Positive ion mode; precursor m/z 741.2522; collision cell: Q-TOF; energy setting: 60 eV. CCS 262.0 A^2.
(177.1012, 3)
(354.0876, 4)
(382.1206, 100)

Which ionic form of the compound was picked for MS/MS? [2M+Na]+. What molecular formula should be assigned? C18H21N3O3S. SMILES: Cc1oc(-c2ccsc2)nc1CC(=O)N1CC(NC(=O)C2CCC2)C1.
